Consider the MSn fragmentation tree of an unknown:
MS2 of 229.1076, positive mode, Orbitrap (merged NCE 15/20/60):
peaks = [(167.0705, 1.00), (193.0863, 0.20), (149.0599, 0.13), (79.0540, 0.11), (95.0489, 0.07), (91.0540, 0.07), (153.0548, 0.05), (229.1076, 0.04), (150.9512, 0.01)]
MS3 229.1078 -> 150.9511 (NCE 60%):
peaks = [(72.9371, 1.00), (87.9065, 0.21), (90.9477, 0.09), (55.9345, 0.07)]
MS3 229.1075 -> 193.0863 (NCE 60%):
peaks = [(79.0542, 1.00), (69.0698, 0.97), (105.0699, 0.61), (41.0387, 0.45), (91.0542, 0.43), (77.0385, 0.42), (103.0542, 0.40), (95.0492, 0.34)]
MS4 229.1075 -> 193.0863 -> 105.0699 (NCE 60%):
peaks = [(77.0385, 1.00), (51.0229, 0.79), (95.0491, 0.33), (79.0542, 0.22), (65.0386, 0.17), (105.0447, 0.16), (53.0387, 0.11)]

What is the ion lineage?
C11H17O5+ -(H4O2)-> C11H13O3+
Question: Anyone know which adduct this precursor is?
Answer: [M+H]+
Question: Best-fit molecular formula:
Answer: C11H16O5
Question: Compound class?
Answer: Pyrans / Pyranones and derivatives
Question: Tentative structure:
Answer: COc1cc(=O)oc(C(C)C(C)O)c1CO
Question: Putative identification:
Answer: (7S,8R)-(-)-Chlamydospordiol
